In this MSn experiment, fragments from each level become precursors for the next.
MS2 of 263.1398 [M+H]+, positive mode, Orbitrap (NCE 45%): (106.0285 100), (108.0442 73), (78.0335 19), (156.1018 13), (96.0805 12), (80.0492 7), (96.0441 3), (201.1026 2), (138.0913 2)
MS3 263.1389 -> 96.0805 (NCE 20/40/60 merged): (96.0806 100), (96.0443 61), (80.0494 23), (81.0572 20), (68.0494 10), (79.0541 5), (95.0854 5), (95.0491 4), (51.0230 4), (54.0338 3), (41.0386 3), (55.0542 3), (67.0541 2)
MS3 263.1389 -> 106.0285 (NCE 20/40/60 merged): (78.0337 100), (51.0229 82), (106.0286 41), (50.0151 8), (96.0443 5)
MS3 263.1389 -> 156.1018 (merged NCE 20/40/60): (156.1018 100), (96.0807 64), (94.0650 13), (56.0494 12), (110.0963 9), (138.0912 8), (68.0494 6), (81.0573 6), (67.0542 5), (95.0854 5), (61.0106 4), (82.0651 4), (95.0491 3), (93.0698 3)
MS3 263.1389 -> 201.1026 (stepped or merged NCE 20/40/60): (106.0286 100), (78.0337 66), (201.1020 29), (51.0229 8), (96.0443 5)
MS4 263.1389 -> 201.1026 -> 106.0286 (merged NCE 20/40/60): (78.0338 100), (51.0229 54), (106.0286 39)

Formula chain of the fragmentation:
C14H19N2O3+ -(C8H9NO3)-> C6H10N+
C14H19N2O3+ -(C8H15NO2)-> C6H4NO+
C14H19N2O3+ -(C6H5NO)-> C8H14NO2+
C14H19N2O3+ -(C2H6O2)-> C12H13N2O+ -(C6H9N)-> C6H4NO+
FORMULA	C14H18N2O3
SMILES	O=C(O)CCC1CCCN(C(=O)c2cccnc2)C1
NAME	3-[1-(pyridine-3-carbonyl)piperidin-3-yl]propanoic acid
